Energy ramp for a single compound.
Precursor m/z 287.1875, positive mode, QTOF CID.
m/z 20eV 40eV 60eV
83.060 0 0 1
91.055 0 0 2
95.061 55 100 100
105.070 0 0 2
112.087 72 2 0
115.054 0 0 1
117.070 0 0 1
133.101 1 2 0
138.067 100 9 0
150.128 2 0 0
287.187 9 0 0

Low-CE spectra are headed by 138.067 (C6H8N3O+); high-CE spectra are headed by 95.061 (C5H7N2+).
Adduct	[M+H]+
Fragments	138.067 C6H8N3O+, 112.087 C5H10N3+, 95.061 C5H7N2+
Formula	C16H22N4O
Smiles	c1cnc(CNC(=O)NCCc2cc(C)cc(C)c2)n1C
